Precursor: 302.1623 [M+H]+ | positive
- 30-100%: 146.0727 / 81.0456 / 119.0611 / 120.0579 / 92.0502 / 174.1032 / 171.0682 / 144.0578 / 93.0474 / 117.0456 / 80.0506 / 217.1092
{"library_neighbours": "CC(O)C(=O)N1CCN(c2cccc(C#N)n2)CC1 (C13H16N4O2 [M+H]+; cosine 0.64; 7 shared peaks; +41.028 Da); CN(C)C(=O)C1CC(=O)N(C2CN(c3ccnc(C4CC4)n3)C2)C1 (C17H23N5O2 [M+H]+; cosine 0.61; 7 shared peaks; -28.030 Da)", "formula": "C15H19N5O2", "smiles": "c1(C2CCCN(c3cnc(CO)cn3)C2)noc(C2CC2)n1", "instrument": "Bruker timsTOF Pro 2", "collision_energy": "60 eV", "ccs": "172.4"}
